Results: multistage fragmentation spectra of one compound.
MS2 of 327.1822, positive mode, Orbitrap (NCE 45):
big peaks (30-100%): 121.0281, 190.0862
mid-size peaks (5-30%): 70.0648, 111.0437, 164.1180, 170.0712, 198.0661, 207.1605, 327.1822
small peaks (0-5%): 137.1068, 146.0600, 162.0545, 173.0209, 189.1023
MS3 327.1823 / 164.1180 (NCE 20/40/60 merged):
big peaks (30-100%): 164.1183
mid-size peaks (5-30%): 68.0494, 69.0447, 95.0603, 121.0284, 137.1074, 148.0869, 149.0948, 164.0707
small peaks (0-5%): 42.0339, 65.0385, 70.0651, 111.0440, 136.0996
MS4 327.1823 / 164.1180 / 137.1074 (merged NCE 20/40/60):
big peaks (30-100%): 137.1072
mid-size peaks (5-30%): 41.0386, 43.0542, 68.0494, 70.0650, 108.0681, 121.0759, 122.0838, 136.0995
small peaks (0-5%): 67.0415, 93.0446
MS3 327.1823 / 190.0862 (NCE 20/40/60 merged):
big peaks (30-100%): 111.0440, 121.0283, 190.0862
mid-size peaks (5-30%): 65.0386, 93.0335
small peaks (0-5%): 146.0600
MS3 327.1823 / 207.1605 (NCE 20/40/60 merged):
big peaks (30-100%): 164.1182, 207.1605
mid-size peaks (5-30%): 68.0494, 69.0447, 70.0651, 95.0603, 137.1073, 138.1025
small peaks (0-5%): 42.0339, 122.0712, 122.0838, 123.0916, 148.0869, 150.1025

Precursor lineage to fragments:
C18H23N4O2+, minus C9H9NO2 gives C9H14N3+, minus CHN gives C8H13N2+
C18H23N4O2+, minus C7H11N3 gives C11H12NO2+
C18H23N4O2+, minus C7H4O2 gives C11H19N4+
- Anyone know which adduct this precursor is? [M+H]+
- So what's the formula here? C18H22N4O2
- 2D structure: CC(C)c1nccc(N2CCN(C(=O)c3cccc(O)c3)CC2)n1
